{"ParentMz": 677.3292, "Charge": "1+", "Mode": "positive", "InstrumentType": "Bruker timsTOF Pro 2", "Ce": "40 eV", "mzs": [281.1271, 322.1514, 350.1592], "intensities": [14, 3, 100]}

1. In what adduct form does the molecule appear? [2M+Na]+
2. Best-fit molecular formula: C17H21N5O2
3. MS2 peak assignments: 350.1592 C17H21N5NaO2+
4. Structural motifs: amide, lactam, benzene ring
5. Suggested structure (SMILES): CC(=O)NCc1cn(C2CCCN(c3ccc(C)cc3)C2=O)nn1
6. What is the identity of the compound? N-({1-[1-(4-methylphenyl)-2-oxopiperidin-3-yl]-1H-1,2,3-triazol-4-yl}methyl)acetamide
